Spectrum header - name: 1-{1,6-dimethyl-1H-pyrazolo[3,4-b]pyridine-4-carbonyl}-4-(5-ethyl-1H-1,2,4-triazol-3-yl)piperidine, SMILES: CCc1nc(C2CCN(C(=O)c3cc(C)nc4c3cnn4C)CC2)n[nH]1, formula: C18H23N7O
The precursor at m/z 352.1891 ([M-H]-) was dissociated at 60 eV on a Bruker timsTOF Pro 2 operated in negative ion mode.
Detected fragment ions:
[107.050,13];
[116.025,19];
[122.072,32];
[131.049,24];
[135.080,86];
[136.088,11];
[146.072,100];
[150.104,62]
